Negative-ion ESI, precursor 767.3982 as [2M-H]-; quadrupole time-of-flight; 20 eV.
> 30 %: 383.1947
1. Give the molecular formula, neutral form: C18H24N8O2
2. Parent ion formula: C36H47N16O4-
